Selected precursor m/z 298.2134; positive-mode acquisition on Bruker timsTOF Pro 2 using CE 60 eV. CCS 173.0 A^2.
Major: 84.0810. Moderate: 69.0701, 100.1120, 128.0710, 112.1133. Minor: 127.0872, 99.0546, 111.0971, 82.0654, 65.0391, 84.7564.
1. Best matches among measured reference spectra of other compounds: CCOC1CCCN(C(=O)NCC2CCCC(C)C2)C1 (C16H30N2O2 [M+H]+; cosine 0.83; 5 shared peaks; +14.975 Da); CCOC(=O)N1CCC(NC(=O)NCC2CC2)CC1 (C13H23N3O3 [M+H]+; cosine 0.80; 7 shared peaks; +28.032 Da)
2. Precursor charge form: [M+H]+
3. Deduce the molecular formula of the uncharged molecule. C15H27N3O3
4. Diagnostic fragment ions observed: 84.0810 = tetrahydropyridinium (piperidine type)
5. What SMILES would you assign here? CCOC(=O)N1CCC(NC(=O)N(C)CC2CCC2)CC1
